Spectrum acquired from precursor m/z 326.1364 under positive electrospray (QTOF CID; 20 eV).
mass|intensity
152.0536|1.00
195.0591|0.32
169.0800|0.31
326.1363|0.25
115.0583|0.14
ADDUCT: [M+H]+
FORMULA: C15H23N3OS2
RDBE: 6
NAME: 1-[1-(2-cyclopropyl-1,3-thiazol-4-yl)ethyl]-3-[(2-methylthiolan-2-yl)methyl]urea
SMILES: C1CCSC1(C)CNC(=O)NC(C)c1csc(C2CC2)n1
